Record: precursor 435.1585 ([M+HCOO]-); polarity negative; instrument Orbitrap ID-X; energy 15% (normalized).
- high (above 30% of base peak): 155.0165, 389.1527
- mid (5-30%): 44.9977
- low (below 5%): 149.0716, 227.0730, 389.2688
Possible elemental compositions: C21H19FN6O (-0.4 ppm), C13H29ClFN4O4P (+1.0 ppm), C23H23ClN4 (-2.1 ppm), C14H25F3N2O7 (-2.8 ppm); 60 CHNOPSFCl formulas within 5 ppm
Give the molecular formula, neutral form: C21H19FN6O
Ion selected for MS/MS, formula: C22H20FN6O3-
What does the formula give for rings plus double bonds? 15
Output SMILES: O=C(CCNc1c(-c2ccc(F)cc2)nc2cnccn12)NCc1ccccn1
Compound: 3-{[2-(4-FLUOROPHENYL)IMIDAZO[1,2-A]PYRAZIN-3-YL]AMINO}-N-[(PYRIDIN-2-YL)METHYL]PROPANAMIDE
